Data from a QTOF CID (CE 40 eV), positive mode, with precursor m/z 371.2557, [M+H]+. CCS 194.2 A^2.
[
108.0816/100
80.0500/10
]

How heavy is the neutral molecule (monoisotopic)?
370.2481
Provide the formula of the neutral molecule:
C20H30N6O
Which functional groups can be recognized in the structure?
amide, secondary amine, pyrrolidine, pyrimidine
2D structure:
N(C)(C)C(=O)c1nc(C)c(C)c(N2CCC(NCc3ccn(CC)c3)C2)n1
